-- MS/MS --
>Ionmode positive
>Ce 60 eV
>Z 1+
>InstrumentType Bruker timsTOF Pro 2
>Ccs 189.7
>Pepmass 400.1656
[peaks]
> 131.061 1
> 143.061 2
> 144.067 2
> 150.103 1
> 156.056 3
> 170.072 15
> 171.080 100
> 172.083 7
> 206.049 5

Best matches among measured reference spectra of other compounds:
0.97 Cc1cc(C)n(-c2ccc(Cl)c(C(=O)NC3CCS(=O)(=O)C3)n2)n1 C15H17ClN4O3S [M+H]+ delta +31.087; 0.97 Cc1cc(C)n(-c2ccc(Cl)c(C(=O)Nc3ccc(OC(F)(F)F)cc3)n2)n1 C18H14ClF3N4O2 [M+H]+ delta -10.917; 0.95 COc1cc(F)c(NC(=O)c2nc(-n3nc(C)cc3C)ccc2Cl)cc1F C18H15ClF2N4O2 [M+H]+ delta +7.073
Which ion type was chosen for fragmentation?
[M+H]+
What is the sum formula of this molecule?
C19H22ClN7O
Looking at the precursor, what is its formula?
C19H23ClN7O+
What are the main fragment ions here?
206.049 C10H9ClN3+, 170.072 C10H8N3+
Groups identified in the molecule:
amide; pyridine; piperidine; pyrazole; aryl chloride
Structure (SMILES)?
[nH]1nc(C2CCCN(C(=O)c3nc(-n4nc(C)cc4C)ccc3Cl)C2)nc1C
